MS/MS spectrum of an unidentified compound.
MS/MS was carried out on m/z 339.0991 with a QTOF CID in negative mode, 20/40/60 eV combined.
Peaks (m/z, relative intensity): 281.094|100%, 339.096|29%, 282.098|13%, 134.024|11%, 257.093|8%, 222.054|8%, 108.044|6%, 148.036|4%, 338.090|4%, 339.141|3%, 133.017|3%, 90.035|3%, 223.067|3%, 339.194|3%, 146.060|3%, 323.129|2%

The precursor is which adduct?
[M-H]-
What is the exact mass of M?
340.1059
Parent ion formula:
C18H15N2O5-
Which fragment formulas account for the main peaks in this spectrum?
281.094 C16H13N2O3-; 134.024 C7H4NO2-; 133.017 C7H3NO2-; 108.044 C6H6NO-; 90.035 C6H4N-
Note: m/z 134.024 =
C7H4NO2-
Which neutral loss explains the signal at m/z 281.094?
C2H2O2
What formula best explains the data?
C18H16N2O5
RDBE:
12
Notes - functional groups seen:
carboxylic acid, amide, lactam, benzene ring
Structure, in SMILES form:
O=C(O)COc1cccc(NC(=O)CN2Cc3ccccc3C2=O)c1
